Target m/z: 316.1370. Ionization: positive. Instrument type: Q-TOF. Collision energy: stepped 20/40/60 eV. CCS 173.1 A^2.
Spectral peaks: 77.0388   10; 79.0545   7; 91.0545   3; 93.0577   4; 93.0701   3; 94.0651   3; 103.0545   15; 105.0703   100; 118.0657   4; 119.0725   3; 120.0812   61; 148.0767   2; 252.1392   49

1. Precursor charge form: [M+H]+
2. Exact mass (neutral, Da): 315.1293
3. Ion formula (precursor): C18H22NO2S+
4. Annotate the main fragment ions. 252.1392 C17H18NO+; 120.0812 C8H10N+; 118.0657 C8H8N+; 105.0703 C8H9+; 103.0545 C8H7+; 91.0545 C7H7+; 79.0545 C6H7+; 77.0388 C6H5+
5. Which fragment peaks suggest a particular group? 91.0545 = benzyl/tropylium, 77.0388 = phenyl
6. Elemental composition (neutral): C18H21NO2S
7. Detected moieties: amide, benzene ring
8. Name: N-[3-(methanesulfinylmethyl)-2-methylphenyl]-2-(4-methylphenyl)acetamide
9. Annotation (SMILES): Cc1ccc(CC(=O)Nc2cccc(CS(C)=O)c2C)cc1
